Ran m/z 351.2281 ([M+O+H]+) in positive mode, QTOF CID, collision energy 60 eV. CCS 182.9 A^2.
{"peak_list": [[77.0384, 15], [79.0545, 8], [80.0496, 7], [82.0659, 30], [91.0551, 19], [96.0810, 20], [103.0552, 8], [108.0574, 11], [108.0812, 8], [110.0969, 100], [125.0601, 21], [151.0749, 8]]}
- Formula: C19H30N2O3
- In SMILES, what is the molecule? COc1cccc(OCCNC2CCCC2N2CCC(OC)C2)c1
- Chemical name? (1R,2S)-N-[2-(3-methoxyphenoxy)ethyl]-2-(3-methoxypyrrolidin-1-yl)cyclopentan-1-amine
